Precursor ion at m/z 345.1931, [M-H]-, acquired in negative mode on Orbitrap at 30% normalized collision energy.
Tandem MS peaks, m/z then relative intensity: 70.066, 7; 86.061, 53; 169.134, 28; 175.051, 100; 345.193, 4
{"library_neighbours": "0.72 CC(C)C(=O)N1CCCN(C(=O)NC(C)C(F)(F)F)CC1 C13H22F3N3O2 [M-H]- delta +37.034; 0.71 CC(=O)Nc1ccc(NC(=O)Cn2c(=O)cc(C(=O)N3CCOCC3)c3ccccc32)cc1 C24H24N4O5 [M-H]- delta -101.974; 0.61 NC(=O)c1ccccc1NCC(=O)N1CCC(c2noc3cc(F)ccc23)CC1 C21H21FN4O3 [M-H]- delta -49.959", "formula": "C18H26N4O3", "fragments": "175.051 C9H7N2O2-; 169.134 C9H17N2O-; 86.061 C4H8NO-", "smiles": "CC(=O)Nc1cccc(NC(=O)N2CCCN(C(=O)C(C)C)CC2)c1"}
